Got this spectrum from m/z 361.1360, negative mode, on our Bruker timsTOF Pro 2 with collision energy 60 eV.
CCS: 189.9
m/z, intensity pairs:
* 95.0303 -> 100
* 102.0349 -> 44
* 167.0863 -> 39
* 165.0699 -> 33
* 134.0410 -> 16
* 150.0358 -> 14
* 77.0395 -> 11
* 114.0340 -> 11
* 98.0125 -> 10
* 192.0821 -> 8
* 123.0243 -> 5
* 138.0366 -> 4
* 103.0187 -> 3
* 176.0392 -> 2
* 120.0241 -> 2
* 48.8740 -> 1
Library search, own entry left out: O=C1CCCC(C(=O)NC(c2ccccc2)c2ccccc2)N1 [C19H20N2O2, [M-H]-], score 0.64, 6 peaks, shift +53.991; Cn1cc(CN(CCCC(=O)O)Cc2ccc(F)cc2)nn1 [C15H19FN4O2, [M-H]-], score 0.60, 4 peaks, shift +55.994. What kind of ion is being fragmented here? [M-H]-. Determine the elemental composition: C22H19FN2O2. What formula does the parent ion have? C22H18FN2O2-. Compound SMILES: O=C(CNC(=O)c1ccc(F)cc1)NC(c1ccccc1)c1ccccc1.
